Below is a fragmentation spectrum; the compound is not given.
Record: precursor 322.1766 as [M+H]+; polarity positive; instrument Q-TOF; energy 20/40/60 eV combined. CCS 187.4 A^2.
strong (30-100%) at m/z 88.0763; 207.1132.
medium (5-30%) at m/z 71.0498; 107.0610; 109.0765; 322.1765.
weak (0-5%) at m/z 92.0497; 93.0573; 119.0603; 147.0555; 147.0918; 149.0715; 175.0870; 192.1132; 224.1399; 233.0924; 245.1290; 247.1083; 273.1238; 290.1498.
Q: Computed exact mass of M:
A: 321.1689
Q: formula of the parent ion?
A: C16H24N3O4+
Q: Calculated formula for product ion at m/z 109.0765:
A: C6H9N2+
Q: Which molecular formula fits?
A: C16H23N3O4
Q: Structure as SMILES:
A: C(N)(C(=O)Nc1ccc(NC(=O)C2CCCO2)cc1)C(C)OC
Q: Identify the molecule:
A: N-{4-[(2S,3R)-2-amino-3-methoxybutanamido]phenyl}oxolane-2-carboxamide
